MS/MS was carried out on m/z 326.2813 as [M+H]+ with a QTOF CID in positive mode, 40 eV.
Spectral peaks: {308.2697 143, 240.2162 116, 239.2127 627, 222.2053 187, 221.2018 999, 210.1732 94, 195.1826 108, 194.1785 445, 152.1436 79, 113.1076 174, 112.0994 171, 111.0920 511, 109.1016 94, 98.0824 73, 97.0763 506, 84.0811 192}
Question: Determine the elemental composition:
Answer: C18H35N3O2
Question: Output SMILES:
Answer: CC1CCC(O)(CN2CCN(C(C)C(=O)NC(C)C)CC2)CC1
